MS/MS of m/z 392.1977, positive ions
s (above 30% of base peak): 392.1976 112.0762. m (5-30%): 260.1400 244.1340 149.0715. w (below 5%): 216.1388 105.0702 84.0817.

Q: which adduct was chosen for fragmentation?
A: [M+H]+
Q: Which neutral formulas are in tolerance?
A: C23H25N3O3 (+2.1 ppm), C21H27F2N3S (+2.7 ppm), C13H31F2N5O2S2 (+4.3 ppm); 78 CHNOPSFCl formulas within 10 ppm
Q: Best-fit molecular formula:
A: C23H25N3O3
Q: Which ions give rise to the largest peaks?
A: 260.1400 C14H18N3O2+, 244.1340 C15H18NO2+, 216.1388 C14H18NO+, 149.0715 C8H9N2O+, 112.0762 C6H10NO+
Q: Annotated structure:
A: Cc1nc2ccc(NC(=O)C3CCN(C(=O)CCc4ccccc4)CC3)cc2o1
Q: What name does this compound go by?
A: N-(2-methyl-1,3-benzoxazol-6-yl)-1-(3-phenylpropanoyl)piperidine-4-carboxamide
Q: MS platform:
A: Bruker timsTOF Pro 2
Q: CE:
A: 20 eV
Q: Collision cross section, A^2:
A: 198.9
